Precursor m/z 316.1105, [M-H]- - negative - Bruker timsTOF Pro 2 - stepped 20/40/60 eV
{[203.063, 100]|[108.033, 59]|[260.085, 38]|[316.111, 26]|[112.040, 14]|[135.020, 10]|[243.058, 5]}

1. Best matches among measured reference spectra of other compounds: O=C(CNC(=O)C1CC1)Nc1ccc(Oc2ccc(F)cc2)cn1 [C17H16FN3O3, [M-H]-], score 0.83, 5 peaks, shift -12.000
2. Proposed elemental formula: C16H16FN3O3
3. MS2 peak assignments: 260.085 C13H11FN3O2-; 203.063 C11H8FN2O-; 135.020 C6H3N2O2-; 112.040 C5H6NO2-; 108.033 C5H4N2O-
4. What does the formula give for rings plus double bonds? 10
5. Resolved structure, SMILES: C(C)C(=O)NCC(=O)Nc1ccc(Oc2ccc(F)cc2)cn1
